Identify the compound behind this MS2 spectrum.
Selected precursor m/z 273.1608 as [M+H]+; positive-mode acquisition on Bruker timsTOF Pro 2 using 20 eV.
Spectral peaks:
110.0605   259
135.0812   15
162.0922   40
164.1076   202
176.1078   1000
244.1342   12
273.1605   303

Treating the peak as [M+H]+ leaves a neutral of 273.1608 - 1.0073 = 272.1535 Da.
A 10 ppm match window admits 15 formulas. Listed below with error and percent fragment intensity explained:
C13H21FN2O3 -0.4 ppm, 31%
C7H22FN6O2P +3.4 ppm, 83%
C16H20N2O2 +3.8 ppm, 100%
C11H21ClN6 +7.0 ppm, 69%
C9H17FN8O +9.5 ppm, 99%
Fragment-based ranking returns C16H20N2O2; error = +3.8 ppm, RDBE = 8.
Annotated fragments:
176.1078 C11H14NO+, loss of C5H7NO
164.1076 C10H14NO+, loss of C6H7NO
162.0922 C10H12NO+, loss of C6H9NO
110.0605 C6H8NO+, loss of C10H13NO
Matched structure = 2-[(4,5-dimethyl-1,3-oxazol-2-yl)methyl]-7-methoxy-1,2,3,4-tetrahydroisoquinoline, C16H20N2O2, COc1ccc2c(c1)CN(Cc1nc(C)c(C)o1)CC2
